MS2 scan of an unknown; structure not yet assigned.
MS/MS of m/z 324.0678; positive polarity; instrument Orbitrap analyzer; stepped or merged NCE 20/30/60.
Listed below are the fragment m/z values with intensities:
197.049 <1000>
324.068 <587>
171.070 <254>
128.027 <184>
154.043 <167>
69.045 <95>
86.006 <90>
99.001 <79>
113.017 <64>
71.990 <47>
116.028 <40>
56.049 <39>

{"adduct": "[M+H]+", "neutral_mass": "323.0608", "precursor_ion": "C13H15ClN5OS+", "fragments": "197.049 C7H9N4OS+, 171.070 C6H11N4S+, 128.027 C4H6N3S+", "formula": "C13H14ClN5OS", "rdbe": "9", "groups": "urea, benzene ring, aryl chloride", "smiles": "C1C(NC(=O)Nc2cccc(Cl)c2)CN1c1nnc(C)s1"}
